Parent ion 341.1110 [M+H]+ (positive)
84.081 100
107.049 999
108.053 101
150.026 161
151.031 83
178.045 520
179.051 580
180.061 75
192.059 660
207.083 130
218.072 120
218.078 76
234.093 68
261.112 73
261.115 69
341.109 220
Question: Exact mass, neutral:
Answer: 340.1028
Question: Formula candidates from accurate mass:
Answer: C13H16F4N2O4 (-2.6 ppm), C14H20N4O2S2 (+2.8 ppm), C10H18ClFN6O4 (-7.3 ppm), C13H19F3N2O3S (-9.2 ppm); 90 CHNOPSFCl formulas within 10 ppm
Question: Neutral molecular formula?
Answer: C14H20N4O2S2
Question: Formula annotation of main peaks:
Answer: 192.059 C9H10N3S+; 178.045 C8H8N3S+; 84.081 C5H10N+
Question: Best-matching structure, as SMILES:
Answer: Cc1csc2ncnc(N3CCN(CCS(C)(=O)=O)CC3)c12
Question: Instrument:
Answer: Bruker timsTOF Pro 2
Question: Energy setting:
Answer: 40 eV
Question: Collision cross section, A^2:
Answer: 172.6
